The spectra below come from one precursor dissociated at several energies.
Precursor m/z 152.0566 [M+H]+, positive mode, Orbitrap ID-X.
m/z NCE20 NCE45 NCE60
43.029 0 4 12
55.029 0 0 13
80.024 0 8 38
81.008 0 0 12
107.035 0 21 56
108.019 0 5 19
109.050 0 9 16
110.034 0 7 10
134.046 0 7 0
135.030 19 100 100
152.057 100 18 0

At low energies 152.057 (C5H6N5O+) dominates the spectrum; 135.030 (C5H3N4O+) does so at high energies.
FRAGMENTS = 135.030 C5H3N4O+; 109.050 C4H5N4+; 107.035 C4H3N4+
FORMULA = C5H5N5O
SMILES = Nc1[nH]c(=O)nc2nc[nH]c12
NAME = Isoxanthopterin
